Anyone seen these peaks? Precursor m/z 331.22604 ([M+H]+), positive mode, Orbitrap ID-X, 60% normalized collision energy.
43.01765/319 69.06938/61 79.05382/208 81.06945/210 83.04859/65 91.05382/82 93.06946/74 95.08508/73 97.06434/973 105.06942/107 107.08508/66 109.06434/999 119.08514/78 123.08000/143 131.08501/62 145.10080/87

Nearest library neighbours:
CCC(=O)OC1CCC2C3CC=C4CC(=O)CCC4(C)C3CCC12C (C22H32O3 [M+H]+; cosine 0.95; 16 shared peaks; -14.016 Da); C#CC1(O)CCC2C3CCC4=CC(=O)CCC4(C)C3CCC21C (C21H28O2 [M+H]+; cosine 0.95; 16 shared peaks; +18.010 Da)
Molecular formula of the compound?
C21H30O3
Annotate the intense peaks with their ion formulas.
145.10080 C11H13+, 123.08000 C8H11O+, 109.06434 C7H9O+, 105.06942 C8H9+, 97.06434 C6H9O+, 81.06945 C6H9+, 79.05382 C6H7+, 43.01765 C2H3O+
Anyone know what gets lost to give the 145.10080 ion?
C10H18O3
Class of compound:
Lipids and lipid-like molecules > Steroids and steroid derivatives > Pregnane steroids
Origin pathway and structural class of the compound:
Terpenoids / Steroids
Please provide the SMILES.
CC(=O)C1(O)CCC2C3CCC4=CC(=O)CCC4(C)C3CCC21C
Annotated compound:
hydroxyprogesterone
Reported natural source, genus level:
Homo
